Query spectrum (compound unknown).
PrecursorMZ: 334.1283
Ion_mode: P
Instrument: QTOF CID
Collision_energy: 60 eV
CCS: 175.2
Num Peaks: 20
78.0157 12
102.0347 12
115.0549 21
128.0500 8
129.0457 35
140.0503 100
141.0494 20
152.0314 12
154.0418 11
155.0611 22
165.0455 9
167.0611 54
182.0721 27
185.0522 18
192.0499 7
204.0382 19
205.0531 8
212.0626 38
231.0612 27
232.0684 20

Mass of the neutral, [M+H]+ basis: 334.1283 - 1.0073 = 333.1210 Da
At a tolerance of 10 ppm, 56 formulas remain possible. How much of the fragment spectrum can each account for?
C13H16ClN9 -2.1 ppm, 72%
C16H14F3N5 +2.7 ppm, 94%
C18H15N5O2 -4.7 ppm, 72%
C9H17FN9O2P -5.0 ppm, 82%
Fragment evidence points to C16H14F3N5; deviation +2.7 ppm, 11 rings plus double bonds.
The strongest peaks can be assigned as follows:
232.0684 C12H8F2N3+, loss of C4H7FN2
231.0612 C12H7F2N3+, loss of C4H8FN2
212.0626 C12H7FN3+, loss of C4H8F2N2
204.0382 C10H4F2N3+, loss of C6H11FN2
182.0721 C11H8N3+, loss of C5H7F3N2
167.0611 C11H7N2+, loss of C5H8F3N3
155.0611 C10H7N2+, loss of C6H8F3N3
129.0457 C8H5N2+, loss of C8H10F3N3
102.0347 C7H4N+, loss of C9H11F3N4
Confirmed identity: 4-[3-(4-methyl-1H-pyrazol-1-yl)azetidin-1-yl]-2-(trifluoromethyl)quinazoline, C16H14F3N5, Cc1cnn(C2CN(c3nc(C(F)(F)F)nc4ccccc34)C2)c1
